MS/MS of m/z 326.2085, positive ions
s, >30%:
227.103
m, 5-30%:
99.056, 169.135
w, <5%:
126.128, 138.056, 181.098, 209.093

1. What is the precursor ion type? [M+H]+
2. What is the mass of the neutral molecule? 325.2002
3. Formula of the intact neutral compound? C16H27N3O4
4. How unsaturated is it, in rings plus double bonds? 5
5. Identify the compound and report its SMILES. C12(C(=O)O)COCC1CN(C(=O)NCCN1CCC(C)(C)C1)C2
6. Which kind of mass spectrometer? Bruker timsTOF Pro 2
7. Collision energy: 40 eV
8. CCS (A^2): 180.5
